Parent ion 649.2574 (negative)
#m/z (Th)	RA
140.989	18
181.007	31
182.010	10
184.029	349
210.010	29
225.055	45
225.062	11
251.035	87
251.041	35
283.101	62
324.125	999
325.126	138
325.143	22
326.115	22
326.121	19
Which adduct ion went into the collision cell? [2M-H]-
Molecular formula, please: C12H19N7O2S
Structure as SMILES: Cc1nn2c(SCCNC(=O)NC(C)(C)C)nnc2nc1O
Instrument: Bruker timsTOF Pro 2
Energy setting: 20/40/60 eV combined
CCS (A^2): 240.9
